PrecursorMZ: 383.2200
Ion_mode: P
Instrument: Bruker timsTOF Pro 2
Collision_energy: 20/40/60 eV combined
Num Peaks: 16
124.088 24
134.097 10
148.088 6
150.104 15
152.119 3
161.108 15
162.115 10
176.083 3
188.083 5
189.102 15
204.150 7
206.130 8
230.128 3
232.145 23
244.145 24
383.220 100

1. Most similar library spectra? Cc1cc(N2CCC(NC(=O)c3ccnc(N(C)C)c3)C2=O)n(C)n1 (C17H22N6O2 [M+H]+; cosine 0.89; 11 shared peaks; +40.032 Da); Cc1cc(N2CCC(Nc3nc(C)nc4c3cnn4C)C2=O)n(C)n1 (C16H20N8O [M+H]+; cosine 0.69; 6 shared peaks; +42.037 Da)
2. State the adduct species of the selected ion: [M+H]+
3. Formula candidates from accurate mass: C15H29F3N6S (+0.2 ppm), C19H30F4O3 (-1.0 ppm), C20H26N6O2 (+2.6 ppm), C16H31FN2O7 (+3.1 ppm); 55 CHNOPSFCl formulas within 10 ppm
4. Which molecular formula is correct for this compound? C20H26N6O2
5. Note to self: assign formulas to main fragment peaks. 244.145 C14H18N3O+; 232.145 C13H18N3O+; 124.088 C6H10N3+
6. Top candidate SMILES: Cc1cc(N2CCC(NC(=O)c3ccnc(N4CCC(C)C4)c3)C2=O)n(C)n1
